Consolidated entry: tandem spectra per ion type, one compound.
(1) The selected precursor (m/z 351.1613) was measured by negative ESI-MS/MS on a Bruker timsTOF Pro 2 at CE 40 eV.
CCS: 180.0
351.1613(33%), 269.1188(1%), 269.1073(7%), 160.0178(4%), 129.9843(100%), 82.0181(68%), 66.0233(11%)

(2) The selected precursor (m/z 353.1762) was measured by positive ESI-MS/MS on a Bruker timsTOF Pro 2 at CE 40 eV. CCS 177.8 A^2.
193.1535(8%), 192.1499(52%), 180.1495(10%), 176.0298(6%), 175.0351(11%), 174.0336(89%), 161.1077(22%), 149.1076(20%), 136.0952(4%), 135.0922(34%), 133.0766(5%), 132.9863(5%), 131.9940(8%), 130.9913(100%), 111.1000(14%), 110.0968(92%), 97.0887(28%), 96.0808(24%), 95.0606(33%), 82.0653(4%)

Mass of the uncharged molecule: 352.1686 from 351.1613 as [M-H]-, 352.1689 from 353.1762 as [M+H]+.
Question: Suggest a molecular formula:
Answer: C15H24N6O2S
Question: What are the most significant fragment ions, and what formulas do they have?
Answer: from the [M+H]+ precursor, 192.1499 C11H18N3+, 135.0922 C8H11N2+, 130.9913 C3H3N2O2S+, 110.0968 C7H12N+, 95.0606 C5H7N2+
Question: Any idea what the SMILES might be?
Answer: CN1CCCC(CN(C)S(=O)(=O)c2c[nH]cn2)C1c1ccnn1C
Question: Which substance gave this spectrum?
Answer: N-methyl-N-{[(2R,3S)-1-methyl-2-(1-methyl-1H-pyrazol-5-yl)piperidin-3-yl]methyl}-1H-imidazole-4-sulfonamide
